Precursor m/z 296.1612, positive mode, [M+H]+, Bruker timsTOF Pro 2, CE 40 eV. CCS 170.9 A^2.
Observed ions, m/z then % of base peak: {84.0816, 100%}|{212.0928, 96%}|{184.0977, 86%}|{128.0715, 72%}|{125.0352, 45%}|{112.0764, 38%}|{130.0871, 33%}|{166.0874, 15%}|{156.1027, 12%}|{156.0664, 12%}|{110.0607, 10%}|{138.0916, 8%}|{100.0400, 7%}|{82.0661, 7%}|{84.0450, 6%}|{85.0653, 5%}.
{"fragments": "184.0977 C9H14NO3+; 128.0715 C6H10NO2+; 125.0352 C5H5N2O2+; 112.0764 C6H10NO+; 84.0816 C5H10N+", "formula": "C14H21N3O4", "smiles": "CC(C)c1noc(CCC(=O)N2CCC(C)(C(=O)O)C2)n1", "name": "3-methyl-1-{3-[3-(propan-2-yl)-1,2,4-oxadiazol-5-yl]propanoyl}pyrrolidine-3-carboxylic acid"}
